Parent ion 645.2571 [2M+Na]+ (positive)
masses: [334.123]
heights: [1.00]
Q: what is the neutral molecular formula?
C16H19F2NO3
Which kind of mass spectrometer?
Bruker timsTOF Pro 2
Energy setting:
60 eV
CCS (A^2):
260.8
